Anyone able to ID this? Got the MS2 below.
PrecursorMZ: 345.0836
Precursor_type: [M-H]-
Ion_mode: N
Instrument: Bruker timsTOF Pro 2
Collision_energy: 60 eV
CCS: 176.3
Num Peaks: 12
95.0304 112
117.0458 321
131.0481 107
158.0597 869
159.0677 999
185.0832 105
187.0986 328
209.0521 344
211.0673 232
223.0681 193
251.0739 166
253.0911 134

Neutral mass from [M-H]-: 345.0836 + 1.0073 = 346.0909 Da.
Elemental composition C16H15FN4O2S (+2.6 ppm, RDBE 11), picked from 102 formulas within 10 ppm.
Can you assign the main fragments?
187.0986 C10H11N4-, loss of C6H3FO2S
185.0832 C10H9N4-, loss of C6H5FO2S
159.0677 C8H7N4-, loss of C8H7FO2S
95.0304 C6H4F-, loss of C10H10N4O2S
Assigned: N-[3-(4-ethyl-4H-1,2,4-triazol-3-yl)phenyl]-3-fluorobenzene-1-sulfonamide / C16H15FN4O2S / CCn1cnnc1-c1cccc(NS(=O)(=O)c2cccc(F)c2)c1
